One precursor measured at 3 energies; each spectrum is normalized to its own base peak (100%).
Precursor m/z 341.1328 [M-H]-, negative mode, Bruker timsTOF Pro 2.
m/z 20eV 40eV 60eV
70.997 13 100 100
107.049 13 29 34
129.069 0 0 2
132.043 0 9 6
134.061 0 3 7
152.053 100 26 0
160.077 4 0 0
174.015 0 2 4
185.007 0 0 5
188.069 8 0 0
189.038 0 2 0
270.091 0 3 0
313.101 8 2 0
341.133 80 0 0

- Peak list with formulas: 152.053 C8H10NS-; 107.049 C7H7O-
- Predicted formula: C19H22N2O2S
- In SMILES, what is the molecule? C1CC1Cc1nc(C)c(C(=O)NC2CCOc3c(C)cccc32)s1
